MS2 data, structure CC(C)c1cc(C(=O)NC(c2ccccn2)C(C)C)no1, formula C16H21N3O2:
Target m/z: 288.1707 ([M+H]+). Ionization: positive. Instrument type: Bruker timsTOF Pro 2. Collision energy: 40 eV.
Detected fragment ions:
92.050 / 16% "C6H6N+"
93.058 / 31% "C6H7N+"
106.066 / 10%
118.066 / 24% "C8H8N+"
119.073 / 23% "C8H9N+"
134.097 / 100% "C9H12N+"
138.055 / 5% "C7H8NO2+"
CCS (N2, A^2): 172.8
